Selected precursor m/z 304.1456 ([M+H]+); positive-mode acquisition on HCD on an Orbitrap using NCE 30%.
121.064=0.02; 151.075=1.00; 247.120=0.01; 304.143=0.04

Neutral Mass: 303.1383
Candidate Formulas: C16H18FN3O2 (+0.1 ppm), C18H22ClNO (-2.2 ppm), C11H21F4N3S (-3.0 ppm), C13H19F2N3O3 (-3.7 ppm), C11H18F5N3O (+4.4 ppm); 14 CHNOPSFCl formulas within 5 ppm
Formula: C16H18FN3O2
Fragments: 151.075 C9H11O2+
Smiles: COc1ccc(CNc2ncnc(C3CC3)c2F)c(OC)c1
